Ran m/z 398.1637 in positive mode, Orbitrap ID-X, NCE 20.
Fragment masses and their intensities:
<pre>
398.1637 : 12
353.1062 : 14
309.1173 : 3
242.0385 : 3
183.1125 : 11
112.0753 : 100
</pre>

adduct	[M+H]+
formula	C20H23N5O2S
fragments	353.1062 C18H17N4O2S+, 183.1125 C9H15N2O2+, 112.0753 C6H10NO+
neutral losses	C2H7N (dimethylamine or ethylamine) to 353.1062
rdbe	12
smiles	CN(C)C(=O)N1CCC(C(=O)Nc2ncc(Cc3ccc(C#N)cc3)s2)CC1
